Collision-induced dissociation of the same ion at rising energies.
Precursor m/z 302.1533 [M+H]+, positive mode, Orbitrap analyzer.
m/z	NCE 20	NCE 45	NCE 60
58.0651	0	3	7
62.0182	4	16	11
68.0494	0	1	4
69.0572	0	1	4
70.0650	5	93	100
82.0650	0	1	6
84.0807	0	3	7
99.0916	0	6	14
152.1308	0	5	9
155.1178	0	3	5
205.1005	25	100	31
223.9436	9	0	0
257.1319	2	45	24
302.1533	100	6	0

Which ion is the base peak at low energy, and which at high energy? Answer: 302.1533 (C13H24N3O3S+) and 70.0650 (C4H8N+), respectively.
fragments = 257.1319 C12H21N2O2S+; 205.1005 C8H17N2O2S+; 99.0916 C5H11N2+; 70.0650 C4H8N+; 62.0182 C2H6S+
formula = C13H23N3O3S
name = 3-[4-(cyclopropanesulfonyl)-1,4-diazepan-1-yl]piperidin-2-one
smiles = N1(C2CCCNC2=O)CCCN(S(=O)(=O)C2CC2)CC1
